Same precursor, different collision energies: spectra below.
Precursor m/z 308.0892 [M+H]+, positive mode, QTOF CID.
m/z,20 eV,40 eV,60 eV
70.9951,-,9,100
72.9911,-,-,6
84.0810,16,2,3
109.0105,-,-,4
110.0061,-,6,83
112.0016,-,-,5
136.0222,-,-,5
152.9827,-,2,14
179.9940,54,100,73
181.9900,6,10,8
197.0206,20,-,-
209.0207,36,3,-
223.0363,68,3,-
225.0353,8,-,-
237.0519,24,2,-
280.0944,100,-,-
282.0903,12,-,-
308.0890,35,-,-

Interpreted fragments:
280.0944 C13H18N3S2+, 237.0519 C11H13N2S2+, 223.0363 C10H11N2S2+, 209.0207 C9H9N2S2+, 197.0206 C8H9N2S2+, 179.9940 C8H6NS2+, 110.0061 C5H4NS+, 84.0810 C5H10N+
Candidate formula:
C14H17N3OS2
Predicted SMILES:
CC1C(=O)NCCCN1Cc1csc(-c2ccsc2)n1
